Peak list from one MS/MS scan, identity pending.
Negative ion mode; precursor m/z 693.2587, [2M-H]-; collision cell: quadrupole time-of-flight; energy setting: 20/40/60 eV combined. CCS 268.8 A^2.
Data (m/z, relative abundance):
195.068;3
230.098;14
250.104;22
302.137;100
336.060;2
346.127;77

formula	C16H20F3NO4
groups	carboxylic acid, methoxy, tertiary amine, benzene ring, piperidine, trifluoromethyl
smiles	COc1cccc(C(C(=O)O)N2CCC(OC)(C(F)(F)F)CC2)c1
